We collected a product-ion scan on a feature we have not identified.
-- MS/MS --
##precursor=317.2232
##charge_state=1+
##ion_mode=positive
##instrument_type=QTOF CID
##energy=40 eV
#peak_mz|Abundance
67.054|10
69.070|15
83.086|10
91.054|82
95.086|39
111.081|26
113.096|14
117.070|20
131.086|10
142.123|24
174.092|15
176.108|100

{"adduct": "[M+H]+", "formula": "C19H28N2O2", "smiles": "CC(NCC1CC(=O)N(C)C1c1ccccc1)C1CCOCC1"}
